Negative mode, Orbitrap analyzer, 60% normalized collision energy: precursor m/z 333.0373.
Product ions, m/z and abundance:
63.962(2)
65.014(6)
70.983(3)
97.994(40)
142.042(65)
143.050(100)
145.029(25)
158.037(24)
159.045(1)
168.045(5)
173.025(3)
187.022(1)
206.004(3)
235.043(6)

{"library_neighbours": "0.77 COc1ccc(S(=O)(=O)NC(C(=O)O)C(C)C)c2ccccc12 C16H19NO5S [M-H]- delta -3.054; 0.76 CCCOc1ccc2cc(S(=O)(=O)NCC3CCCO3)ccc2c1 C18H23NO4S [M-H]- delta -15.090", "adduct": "[M-H]-", "formula": "C15H14N2O3S2", "fragments": "235.043 C12H11O3S-, 143.050 C10H7O-, 142.042 C10H6O-, 97.994 C3H2N2S-", "groups": "sulfonamide, benzene ring, thiazole", "smiles": "CCOc1ccc(S(=O)(=O)Nc2nccs2)c2ccccc12"}
